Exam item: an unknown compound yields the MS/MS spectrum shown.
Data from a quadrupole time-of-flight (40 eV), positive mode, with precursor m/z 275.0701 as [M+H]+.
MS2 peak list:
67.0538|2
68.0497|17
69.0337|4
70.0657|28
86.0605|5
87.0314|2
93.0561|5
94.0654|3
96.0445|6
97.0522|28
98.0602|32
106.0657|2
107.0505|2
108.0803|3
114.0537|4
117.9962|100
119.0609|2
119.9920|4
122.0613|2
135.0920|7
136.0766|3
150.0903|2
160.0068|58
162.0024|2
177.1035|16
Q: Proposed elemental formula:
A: C10H14N2O5S
Q: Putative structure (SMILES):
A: Cc1noc(C)c1S(=O)(=O)N1CCC(C(=O)O)C1
